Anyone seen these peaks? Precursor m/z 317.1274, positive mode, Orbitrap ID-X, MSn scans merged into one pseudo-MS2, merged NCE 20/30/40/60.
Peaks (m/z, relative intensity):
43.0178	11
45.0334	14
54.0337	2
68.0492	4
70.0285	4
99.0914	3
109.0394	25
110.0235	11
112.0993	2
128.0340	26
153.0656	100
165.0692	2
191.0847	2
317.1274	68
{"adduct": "[M+H]+", "neutral_mass": "316.1205", "precursor_ion": "C12H21N4O4S+", "fragments": "153.0656 C7H9N2O2+; 110.0235 C5H4NO2+; 109.0394 C5H5N2O+; 70.0285 C3H4NO+; 43.0178 C2H3O+", "formula": "C12H20N4O4S", "rdbe": "5", "groups": "amide, tertiary amine, sulfonamide, piperazine", "smiles": "Cc1cc(C(=O)NCCN2CCN(S(C)(=O)=O)CC2)no1"}
